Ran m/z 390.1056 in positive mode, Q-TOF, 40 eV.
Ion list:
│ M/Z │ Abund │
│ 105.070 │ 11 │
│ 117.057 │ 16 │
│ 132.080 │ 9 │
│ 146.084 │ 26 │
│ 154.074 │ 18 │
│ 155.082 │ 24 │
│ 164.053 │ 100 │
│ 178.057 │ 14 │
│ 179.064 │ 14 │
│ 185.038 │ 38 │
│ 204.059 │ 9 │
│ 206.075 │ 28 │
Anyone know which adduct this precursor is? [M+H]+
Which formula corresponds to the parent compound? C17H19N5O2S2
Translate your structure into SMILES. n1nc(SCc2cc(=O)n(C)c(=O)n2C)sc1Nc1cccc(C)c1C
